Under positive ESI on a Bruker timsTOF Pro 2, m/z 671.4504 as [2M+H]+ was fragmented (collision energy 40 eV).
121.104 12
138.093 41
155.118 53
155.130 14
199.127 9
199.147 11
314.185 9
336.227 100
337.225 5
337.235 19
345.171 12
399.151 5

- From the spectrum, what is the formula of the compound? C18H29N3O3
- Which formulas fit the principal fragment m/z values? 138.093 C8H12NO+; 121.104 C9H13+
- Proposed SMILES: CC1CC1N1CC(NC(=O)NC2CCCC23CCOCC3)CC1=O
